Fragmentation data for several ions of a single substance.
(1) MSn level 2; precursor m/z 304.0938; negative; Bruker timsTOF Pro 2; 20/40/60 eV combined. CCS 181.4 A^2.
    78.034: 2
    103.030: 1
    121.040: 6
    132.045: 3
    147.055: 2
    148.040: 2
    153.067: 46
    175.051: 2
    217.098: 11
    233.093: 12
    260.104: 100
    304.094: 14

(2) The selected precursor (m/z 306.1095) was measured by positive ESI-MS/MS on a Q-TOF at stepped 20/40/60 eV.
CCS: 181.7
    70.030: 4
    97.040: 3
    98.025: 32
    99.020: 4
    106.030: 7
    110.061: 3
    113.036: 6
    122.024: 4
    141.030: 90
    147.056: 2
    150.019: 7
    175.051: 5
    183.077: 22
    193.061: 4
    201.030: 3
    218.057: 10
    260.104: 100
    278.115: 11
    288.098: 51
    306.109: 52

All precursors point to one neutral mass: 305.1011 from 304.0938 as [M-H]-, 305.1022 from 306.1095 as [M+H]+.
Question: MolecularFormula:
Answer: C14H15N3O5
Question: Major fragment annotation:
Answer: from the [M+H]+ precursor, 288.098 C14H14N3O4+, 260.104 C13H14N3O3+, 183.077 C8H11N2O3+, 141.030 C5H5N2O3+, 98.025 C4H4NO2+
Question: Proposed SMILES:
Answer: CC(C)N1C(=O)CC(NC(=O)c2ccc(C(=O)O)nc2)C1=O
